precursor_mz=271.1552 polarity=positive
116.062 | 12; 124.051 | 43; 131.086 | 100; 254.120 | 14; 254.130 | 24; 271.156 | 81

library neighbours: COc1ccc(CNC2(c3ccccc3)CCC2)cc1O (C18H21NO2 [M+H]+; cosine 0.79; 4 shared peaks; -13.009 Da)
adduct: [M+H]+
candidate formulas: C15H18N4O (-0.5 ppm), C7H20ClFN8 (-1.6 ppm), C10H18F4N4 (+4.3 ppm), C8H15FN10 (+5.2 ppm); 16 CHNOPSFCl formulas within 10 ppm
formula: C15H18N4O
fragments: 254.130 C15H16N3O+, 131.086 C10H11+, 124.051 C5H6N3O+
neutral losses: H3N (ammonia) to 254.130
groups: amide, benzene ring
smiles: O=C(CCc1nnc[nH]1)NC(c1ccccc1)C1CC1
instrument: Bruker timsTOF Pro 2
collision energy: 20 eV
ccs: 159.3
